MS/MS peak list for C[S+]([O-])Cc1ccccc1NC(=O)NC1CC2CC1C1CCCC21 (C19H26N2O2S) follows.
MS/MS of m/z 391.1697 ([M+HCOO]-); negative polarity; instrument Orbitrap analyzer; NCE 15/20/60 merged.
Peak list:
m/z=44.9979, I=21; m/z=48.9751, I=6 HOS-
m/z=60.9752, I=3 CHOS-; m/z=63.9623, I=2
m/z=105.0586, I=3 C7H7N-; m/z=106.0663, I=9 C7H8N-
m/z=107.0379, I=2 C6H5NO-; m/z=116.0506, I=3 C8H6N-
m/z=120.0457, I=5 C7H6NO-; m/z=122.0609, I=4 C7H8NO-
m/z=168.0482, I=48 C8H10NOS-; m/z=345.1639, I=100 C19H25N2O2S-
